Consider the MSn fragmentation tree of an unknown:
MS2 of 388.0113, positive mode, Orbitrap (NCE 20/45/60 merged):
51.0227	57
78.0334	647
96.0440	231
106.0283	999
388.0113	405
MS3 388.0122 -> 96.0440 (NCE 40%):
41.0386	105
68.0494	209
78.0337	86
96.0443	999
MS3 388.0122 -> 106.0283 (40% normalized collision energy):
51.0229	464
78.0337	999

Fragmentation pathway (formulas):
C17H15BrN3OS+ -(C11H11BrN2S)-> C6H4NO+
Adduct: [M+H]+
Formula: C17H14BrN3OS
Class: Organosulfur compounds > Thioethers > Aryl thioethers
Smiles: Cc1nn(C(=O)c2cccnc2)c(C)c1Sc1ccc(Br)cc1
